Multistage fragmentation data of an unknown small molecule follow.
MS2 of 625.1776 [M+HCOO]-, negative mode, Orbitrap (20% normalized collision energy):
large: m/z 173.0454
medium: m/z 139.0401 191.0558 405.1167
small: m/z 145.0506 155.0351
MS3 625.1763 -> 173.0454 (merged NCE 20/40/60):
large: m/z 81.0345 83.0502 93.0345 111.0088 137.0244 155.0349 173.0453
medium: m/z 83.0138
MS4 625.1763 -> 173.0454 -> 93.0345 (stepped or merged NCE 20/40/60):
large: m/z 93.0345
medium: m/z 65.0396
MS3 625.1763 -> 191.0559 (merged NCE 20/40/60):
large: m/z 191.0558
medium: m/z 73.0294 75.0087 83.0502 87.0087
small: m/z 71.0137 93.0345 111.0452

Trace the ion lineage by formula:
C28H33O16- -(C21H24O11)-> C7H9O5- -(CH4O4)-> C6H5O-
C28H33O16- -(C21H22O10)-> C7H11O6-
Formula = C27H32O14
Class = Organic oxygen compounds > Organooxygen compounds > Carbohydrates and carbohydrate conjugates
Smiles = c1(COC(=O)C2(O)C(O)CCC(O)C2O)cc(O)ccc1OC1OC(COC(=O)c2ccccc2)C(O)C(O)C1O
